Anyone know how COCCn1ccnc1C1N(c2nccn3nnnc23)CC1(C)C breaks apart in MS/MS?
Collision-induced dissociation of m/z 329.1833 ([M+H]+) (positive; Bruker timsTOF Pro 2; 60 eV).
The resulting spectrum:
{67.0297, 6}
{81.0454, 9}
{82.0528, 7}
{82.0657, 4}
{94.0404, 31}
{95.0606, 7}
{107.0608, 9}
{108.0687, 20}
{119.0605, 5}
{120.0680, 3}
{121.0513, 17}
{121.0763, 12}
{123.0921, 100}
{132.0684, 3}
{133.0756, 9}
{135.0923, 5}
{137.1074, 5}
{149.1076, 8}
{181.1341, 16}
Ion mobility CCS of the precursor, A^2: 173.7
